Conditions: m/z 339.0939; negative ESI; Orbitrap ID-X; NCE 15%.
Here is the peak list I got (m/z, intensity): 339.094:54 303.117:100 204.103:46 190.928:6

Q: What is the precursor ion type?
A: [M+Cl]-
Q: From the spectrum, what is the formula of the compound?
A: C16H20N2O2S
Q: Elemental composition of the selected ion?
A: C16H20ClN2O2S-
Q: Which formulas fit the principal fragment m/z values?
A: 303.117 C16H19N2O2S-; 204.103 C12H14NO2-
Q: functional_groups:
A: alcohol, urea, benzene ring, thiophene
Q: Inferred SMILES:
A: CC(O)(CCc1ccccc1)CNC(=O)Nc1cccs1
